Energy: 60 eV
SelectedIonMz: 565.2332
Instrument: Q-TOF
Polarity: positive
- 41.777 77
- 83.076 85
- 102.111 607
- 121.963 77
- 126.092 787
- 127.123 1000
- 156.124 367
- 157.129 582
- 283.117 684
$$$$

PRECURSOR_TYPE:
[2M+H]+
Calculate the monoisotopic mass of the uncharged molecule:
282.1135
Give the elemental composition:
C14H19ClN2O2
What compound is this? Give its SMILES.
CC(Oc1ccccc1Cl)C(=O)N1CCC(CN)C1
What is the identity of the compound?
1-[3-(aminomethyl)pyrrolidin-1-yl]-2-(2-chlorophenoxy)propan-1-one
